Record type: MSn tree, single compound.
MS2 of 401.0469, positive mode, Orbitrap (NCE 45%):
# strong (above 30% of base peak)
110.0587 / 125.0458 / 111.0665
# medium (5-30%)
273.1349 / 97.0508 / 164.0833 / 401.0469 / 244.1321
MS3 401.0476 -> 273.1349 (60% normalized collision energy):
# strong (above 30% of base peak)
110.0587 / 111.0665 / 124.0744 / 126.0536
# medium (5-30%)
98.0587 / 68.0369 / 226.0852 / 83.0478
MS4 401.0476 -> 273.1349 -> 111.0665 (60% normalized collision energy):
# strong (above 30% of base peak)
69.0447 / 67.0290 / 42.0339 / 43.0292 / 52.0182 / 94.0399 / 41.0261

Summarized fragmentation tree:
C14H18IN4O2+ -(HI)-> C14H17N4O2+ -(C10H10O2)-> C4H7N4+
Q: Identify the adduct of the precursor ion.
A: [M+H]+
Q: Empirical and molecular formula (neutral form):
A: C14H17IN4O2
Q: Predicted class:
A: Organic oxygen compounds > Organooxygen compounds > Ethers
Q: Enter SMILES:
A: COc1cc(C(C)C)c(Oc2cnc(N)nc2N)cc1I
